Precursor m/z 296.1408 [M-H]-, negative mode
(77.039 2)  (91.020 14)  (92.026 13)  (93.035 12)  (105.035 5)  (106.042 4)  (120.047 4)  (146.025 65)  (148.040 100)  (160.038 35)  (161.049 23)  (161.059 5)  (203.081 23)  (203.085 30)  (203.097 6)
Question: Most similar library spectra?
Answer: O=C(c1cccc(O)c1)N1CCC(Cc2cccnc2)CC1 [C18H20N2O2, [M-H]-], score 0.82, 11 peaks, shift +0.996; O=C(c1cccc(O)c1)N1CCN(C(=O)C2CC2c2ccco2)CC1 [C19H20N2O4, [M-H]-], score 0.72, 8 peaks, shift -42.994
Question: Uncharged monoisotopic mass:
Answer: 297.1477
Question: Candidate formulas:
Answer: C17H19N3O2 (+1.2 ppm), C12H25FNO4P (-8.2 ppm), C15H18F3N3 (+9.4 ppm); 22 CHNOPSFCl formulas within 10 ppm
Question: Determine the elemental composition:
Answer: C17H19N3O2
Question: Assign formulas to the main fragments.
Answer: 161.049 C9H7NO2-, 148.040 C8H6NO2-, 146.025 C8H4NO2-
Question: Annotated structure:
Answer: O=C(c1cccc(O)c1)N1CCN(Cc2ccncc2)CC1
Question: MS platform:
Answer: Bruker timsTOF Pro 2
Question: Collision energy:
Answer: 60 eV
Question: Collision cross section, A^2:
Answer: 182.9
